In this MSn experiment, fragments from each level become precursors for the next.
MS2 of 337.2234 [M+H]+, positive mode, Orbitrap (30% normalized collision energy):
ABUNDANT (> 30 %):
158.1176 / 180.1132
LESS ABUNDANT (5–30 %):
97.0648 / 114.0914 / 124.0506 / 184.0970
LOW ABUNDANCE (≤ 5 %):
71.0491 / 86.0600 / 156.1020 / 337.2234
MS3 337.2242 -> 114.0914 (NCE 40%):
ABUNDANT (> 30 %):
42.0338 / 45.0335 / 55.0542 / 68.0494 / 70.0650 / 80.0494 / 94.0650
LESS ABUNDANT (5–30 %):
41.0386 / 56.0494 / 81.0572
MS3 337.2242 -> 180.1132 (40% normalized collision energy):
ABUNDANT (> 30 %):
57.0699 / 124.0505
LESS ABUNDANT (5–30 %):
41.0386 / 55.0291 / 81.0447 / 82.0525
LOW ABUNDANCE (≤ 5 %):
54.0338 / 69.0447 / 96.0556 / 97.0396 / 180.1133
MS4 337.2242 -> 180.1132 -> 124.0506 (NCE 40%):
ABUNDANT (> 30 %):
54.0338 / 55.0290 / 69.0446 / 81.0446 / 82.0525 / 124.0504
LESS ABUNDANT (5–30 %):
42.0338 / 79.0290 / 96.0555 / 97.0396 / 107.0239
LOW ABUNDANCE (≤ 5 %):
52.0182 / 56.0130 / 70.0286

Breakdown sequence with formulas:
C17H29N4O3+ -(C11H17N3O2)-> C6H12NO+
C17H29N4O3+ -(C8H15NO2)-> C9H14N3O+ -(C4H8)-> C5H6N3O+
1. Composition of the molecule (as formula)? C17H28N4O3
2. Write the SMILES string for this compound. c1nn(CCCC)c(C)c1NC(=O)N1CCOCC1C1CCCO1
